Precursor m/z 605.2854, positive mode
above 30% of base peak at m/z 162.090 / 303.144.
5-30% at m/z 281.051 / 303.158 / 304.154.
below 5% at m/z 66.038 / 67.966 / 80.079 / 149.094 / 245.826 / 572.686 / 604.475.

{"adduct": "[2M+H]+", "formula": "C15H18N4O3", "fragments": "303.144 C15H19N4O3+, 162.090 C10H12NO+", "smiles": "Cc1conc1NC(=O)NC1CCCOC1c1ccncc1", "instrument": "Bruker timsTOF Pro 2", "collision_energy": "40 eV", "ccs": "232.6"}
